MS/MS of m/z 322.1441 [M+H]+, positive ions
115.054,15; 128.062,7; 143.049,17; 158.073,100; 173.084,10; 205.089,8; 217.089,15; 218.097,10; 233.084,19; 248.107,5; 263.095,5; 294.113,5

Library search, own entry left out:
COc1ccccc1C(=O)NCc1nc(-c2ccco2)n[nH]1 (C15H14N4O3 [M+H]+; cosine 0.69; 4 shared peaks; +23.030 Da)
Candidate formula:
C20H19NO3
What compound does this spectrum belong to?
CDC25B-IN-1
What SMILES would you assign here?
CCOC(=O)c1cccc(Nc2cc(OC)cc3ccccc23)c1
Instrument:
Orbitrap ID-X
CE:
NCE 60
